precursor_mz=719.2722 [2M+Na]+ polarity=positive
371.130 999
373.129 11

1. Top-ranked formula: C14H19F3N4O3
2. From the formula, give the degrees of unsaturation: 6
3. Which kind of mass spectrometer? Bruker timsTOF Pro 2
4. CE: 20 eV
5. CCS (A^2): 247.9
